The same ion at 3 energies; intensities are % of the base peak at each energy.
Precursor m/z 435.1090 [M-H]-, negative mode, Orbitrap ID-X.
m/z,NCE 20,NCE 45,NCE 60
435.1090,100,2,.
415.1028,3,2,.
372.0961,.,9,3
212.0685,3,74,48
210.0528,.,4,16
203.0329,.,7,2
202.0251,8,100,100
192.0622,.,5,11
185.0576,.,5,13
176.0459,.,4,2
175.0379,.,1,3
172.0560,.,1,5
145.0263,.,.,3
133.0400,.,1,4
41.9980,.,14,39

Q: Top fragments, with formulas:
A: 212.0685 C11H9F3N-; 210.0528 C11H7F3N-; 192.0622 C11H8F2N-; 185.0576 C10H8F3-; 41.9980 CNO-
Q: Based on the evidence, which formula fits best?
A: C20H16F4N4O3
Q: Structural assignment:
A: Cc1cc(C(=O)N2CCC(F)(c3cccc(C(F)(F)F)c3)C2)nc2[nH]c(=O)[nH]c(=O)c12
